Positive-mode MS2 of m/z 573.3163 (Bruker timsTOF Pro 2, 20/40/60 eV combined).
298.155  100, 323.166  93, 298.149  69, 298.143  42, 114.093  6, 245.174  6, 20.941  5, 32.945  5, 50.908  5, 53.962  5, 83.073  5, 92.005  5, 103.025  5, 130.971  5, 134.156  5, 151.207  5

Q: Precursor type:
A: [2M+Na]+
Q: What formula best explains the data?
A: C15H21N3O2
Q: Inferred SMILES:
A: O=C(NCC1(C2(O)CCC2)CC1)c1n[nH]c2c1CCC2
